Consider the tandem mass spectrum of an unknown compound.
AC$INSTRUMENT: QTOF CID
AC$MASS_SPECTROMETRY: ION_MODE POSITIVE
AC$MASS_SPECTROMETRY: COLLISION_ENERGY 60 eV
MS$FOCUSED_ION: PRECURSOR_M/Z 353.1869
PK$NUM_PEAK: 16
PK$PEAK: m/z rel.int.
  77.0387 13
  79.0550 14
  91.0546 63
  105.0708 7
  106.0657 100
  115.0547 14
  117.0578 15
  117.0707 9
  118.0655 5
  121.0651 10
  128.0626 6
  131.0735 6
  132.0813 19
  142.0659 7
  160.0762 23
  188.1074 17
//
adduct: [M+H]+
neutral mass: 352.1787
precursor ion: C21H25N2O3+
fragments: 188.1074 C12H14NO+; 160.0762 C10H10NO+; 132.0813 C9H10N+; 106.0657 C7H8N+; 91.0546 C7H7+
diagnostic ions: 91.0546 = benzyl/tropylium; 77.0387 = phenyl
formula: C21H24N2O3
rdbe: 11
groups: amide, methoxy, benzene ring
smiles: COc1ccccc1CC(=O)NCc1cccc(NC(=O)C2CCC2)c1
